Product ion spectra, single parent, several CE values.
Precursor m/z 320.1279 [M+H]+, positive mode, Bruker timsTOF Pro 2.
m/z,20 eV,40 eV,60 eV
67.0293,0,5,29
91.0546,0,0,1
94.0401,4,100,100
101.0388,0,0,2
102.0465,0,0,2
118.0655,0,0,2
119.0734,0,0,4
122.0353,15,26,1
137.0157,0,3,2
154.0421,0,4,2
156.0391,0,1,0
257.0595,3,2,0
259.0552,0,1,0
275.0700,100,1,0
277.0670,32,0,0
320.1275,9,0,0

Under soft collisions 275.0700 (C13H12ClN4O+) leads; under hard collisions 94.0401 (C4H4N3+) leads.
{"formula": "C15H18ClN5O", "smiles": "CN(C)C(CNC(=O)c1nccnc1N)c1ccccc1Cl"}
